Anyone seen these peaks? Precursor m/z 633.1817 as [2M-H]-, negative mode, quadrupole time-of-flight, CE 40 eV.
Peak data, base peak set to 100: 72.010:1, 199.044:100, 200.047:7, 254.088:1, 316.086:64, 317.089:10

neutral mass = 317.0933
precursor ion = C26H37N2O12S2-
fragments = 316.086 C13H18NO6S-, 199.044 C9H11O3S-
formula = C13H19NO6S
rdbe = 5
groups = carboxylic acid, alcohol, sulfonamide, benzene ring
smiles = CC(C)Oc1ccc(S(=O)(=O)NC(C(=O)O)C(C)O)cc1
